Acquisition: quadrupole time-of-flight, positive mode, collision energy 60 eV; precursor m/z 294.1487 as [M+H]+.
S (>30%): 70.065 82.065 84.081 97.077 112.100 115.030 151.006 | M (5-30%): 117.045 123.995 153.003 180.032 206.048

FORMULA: C14H20ClN5
SMILES: Cc1c(Cl)cnc(NCC2CN(C)CCN2C)c1C#N
